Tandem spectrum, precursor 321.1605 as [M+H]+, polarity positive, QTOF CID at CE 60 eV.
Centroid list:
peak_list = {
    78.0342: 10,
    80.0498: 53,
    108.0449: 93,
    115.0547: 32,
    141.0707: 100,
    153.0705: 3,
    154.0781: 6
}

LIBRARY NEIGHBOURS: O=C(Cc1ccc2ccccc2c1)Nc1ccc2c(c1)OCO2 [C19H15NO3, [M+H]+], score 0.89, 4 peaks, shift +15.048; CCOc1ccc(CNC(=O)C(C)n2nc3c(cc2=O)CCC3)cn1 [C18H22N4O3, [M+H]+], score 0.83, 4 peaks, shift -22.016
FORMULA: C20H20N2O2
PRECURSOR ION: C20H21N2O2+
SMILES: CCOc1ncccc1CNC(=O)Cc1cccc2ccccc12
NAME: N-[(2-ethoxypyridin-3-yl)methyl]-2-(naphthalen-1-yl)acetamide
